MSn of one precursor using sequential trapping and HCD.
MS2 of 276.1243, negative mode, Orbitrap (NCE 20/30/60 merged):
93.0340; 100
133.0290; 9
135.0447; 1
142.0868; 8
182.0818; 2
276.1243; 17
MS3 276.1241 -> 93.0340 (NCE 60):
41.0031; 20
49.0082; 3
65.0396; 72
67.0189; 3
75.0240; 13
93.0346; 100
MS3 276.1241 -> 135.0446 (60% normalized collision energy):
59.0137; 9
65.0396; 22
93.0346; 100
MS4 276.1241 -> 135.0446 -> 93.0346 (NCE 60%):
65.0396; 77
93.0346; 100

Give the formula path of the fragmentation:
C15H18NO4- -(C9H13NO3)-> C6H5O-
C15H18NO4- -(C7H11NO2)-> C8H7O2- -(C2H2O)-> C6H5O-
adduct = [M-H]-
formula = C15H19NO4
smiles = CC1CCCN(C(=O)COc2ccccc2)C1C(=O)O
